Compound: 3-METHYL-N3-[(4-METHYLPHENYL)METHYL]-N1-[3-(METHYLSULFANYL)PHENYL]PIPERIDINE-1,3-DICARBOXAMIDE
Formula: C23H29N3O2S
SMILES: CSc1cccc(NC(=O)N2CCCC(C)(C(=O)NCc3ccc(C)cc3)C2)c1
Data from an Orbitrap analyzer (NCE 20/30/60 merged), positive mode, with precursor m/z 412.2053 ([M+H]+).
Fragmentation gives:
70.0652 26
79.0543 27
98.0964 307
105.0696 999
124.0759 25
245.1647 39
273.1597 344
412.2053 70
